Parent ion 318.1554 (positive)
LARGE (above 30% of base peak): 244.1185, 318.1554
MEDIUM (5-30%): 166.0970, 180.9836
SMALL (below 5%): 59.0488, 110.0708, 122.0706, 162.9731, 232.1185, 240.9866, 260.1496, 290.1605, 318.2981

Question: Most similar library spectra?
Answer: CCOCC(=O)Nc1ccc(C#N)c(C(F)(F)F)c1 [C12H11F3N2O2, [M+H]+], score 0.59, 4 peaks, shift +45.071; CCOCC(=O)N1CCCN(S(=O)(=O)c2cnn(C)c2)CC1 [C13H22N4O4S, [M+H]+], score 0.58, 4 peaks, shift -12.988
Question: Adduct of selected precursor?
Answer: [M+H]+
Question: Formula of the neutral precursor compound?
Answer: C15H19N5O3
Question: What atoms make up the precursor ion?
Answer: C15H20N5O3+
Question: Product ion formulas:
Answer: 290.1605 C14H20N5O2+; 244.1185 C12H14N5O+; 232.1185 C11H14N5O+; 166.0970 C8H12N3O+
Question: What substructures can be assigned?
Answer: amide, pyrazole, pyrimidine
Question: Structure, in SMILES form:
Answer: CCOCC(=O)Nc1cc(C)nn1-c1nc(=O)c2c([nH]1)CCC2
Question: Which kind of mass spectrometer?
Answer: Orbitrap ID-X
Question: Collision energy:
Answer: NCE 20%
